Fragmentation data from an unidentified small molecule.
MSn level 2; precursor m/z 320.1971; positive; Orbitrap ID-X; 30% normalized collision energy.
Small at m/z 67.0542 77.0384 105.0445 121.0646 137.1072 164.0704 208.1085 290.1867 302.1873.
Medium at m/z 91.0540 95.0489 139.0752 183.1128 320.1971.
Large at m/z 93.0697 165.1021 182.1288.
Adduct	[M+H]+
Formula	C17H25N3O3
Smiles	C1C(C(=O)NCc2c(CC)c(CC)n[nH]c2=O)C12CCOCC2
